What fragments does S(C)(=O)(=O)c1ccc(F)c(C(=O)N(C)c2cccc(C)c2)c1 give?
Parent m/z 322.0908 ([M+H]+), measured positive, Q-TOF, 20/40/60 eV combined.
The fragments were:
> 30 %: m/z 122.017 [C7H3FO+] / 201.002 / 214.034 / 322.091
5–30 %: m/z 94.022 [C6H3F+] / 98.097 / 120.081 [C8H10N+] / 135.048 / 155.026 / 165.070
≤ 5 %: m/z 148.076 [C9H10NO+] / 202.999
